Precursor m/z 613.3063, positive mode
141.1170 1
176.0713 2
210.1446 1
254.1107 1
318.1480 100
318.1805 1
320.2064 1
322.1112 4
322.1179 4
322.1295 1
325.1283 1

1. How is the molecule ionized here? [2M+Na]+
2. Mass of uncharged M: 295.1584
3. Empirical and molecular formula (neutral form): C16H22FNO3
4. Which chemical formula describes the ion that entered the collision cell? C32H44F2N2NaO6+
5. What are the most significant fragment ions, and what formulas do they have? 318.1480 C16H22FNNaO3+
6. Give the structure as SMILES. CC(C)(CNC(=O)c1cccc(F)c1)C1(O)CCOCC1
7. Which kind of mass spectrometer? Bruker timsTOF Pro 2
8. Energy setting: 40 eV
9. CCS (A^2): 239.6
